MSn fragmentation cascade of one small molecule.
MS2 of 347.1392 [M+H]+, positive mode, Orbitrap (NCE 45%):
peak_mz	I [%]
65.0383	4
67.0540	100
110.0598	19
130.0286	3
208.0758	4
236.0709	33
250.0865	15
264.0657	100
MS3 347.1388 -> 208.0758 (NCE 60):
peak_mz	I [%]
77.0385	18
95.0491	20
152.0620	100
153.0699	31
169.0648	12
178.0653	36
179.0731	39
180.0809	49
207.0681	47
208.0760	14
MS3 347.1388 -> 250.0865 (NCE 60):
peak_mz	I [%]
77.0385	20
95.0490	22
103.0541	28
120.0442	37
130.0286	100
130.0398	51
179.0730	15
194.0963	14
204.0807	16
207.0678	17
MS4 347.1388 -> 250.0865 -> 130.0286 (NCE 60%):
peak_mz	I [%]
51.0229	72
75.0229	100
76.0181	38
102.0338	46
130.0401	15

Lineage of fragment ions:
C21H19N2O3+ -(C7H9NO2)-> C14H10NO+
C21H19N2O3+ -(C5H7NO)-> C16H12NO2+ -(C8H8O)-> C8H4NO+
Formula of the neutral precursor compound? C21H18N2O3. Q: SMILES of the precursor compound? c1cc(C(=O)N2CC=CCC2)c(C)cc1N1C(=O)c2ccccc2C1=O.
